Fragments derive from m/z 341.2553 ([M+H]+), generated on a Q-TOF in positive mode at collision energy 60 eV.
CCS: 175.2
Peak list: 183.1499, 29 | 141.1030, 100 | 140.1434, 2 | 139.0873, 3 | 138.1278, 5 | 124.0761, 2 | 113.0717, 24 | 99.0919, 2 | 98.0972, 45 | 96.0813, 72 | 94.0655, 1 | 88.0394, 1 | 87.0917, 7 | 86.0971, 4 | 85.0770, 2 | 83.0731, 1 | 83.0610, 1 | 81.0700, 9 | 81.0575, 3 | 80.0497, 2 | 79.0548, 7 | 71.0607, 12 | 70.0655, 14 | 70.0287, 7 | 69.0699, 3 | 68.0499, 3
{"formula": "C17H32N4O3", "smiles": "CCOC(=O)N1CCN(C(=O)NCC2CCCN(C(C)C)C2)CC1", "name": "ethyl 4-({[1-(propan-2-yl)piperidin-3-yl]methyl}carbamoyl)piperazine-1-carboxylate"}
